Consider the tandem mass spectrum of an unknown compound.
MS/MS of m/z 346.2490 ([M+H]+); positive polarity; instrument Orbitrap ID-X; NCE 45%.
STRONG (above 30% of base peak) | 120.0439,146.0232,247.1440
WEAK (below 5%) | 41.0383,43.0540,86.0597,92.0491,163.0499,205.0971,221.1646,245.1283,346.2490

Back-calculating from [M+H]+, 346.2490 - 1.0073 yields a neutral mass of 345.2417 Da.
5 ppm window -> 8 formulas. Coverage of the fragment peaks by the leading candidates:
C20H31N3O2 +0.3 ppm, 100%
C13H31N9S -1.7 ppm, 23%
C15H32ClN7 +2.8 ppm, 52%
The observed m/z 86.0597 matches C4H8NO+, which is contained in C20H31N3O2 and absent from C15H32ClN7.
Highest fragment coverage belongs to C20H31N3O2, which deviates by +0.3 ppm and has RDBE 7.
Annotated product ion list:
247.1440 C14H19N2O2+, loss of C6H13N
245.1283 C14H17N2O2+, loss of C6H15N
163.0499 C8H7N2O2+, loss of C12H25N
146.0232 C8H4NO2+, loss of C12H28N2
120.0439 C7H6NO+, loss of C13H26N2O
Final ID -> O=C(Nc1ccc(C(=O)N(CCC)CCC)cc1)NC1CCCCC1 | C20H31N3O2
